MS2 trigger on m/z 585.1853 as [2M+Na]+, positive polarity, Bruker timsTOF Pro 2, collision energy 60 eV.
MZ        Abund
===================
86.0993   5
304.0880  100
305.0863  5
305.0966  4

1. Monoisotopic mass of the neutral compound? 281.0976
2. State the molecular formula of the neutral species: C13H13F2N3O2
3. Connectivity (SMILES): CCOCC(=O)Nc1cc(-c2cccc(F)c2F)n[nH]1
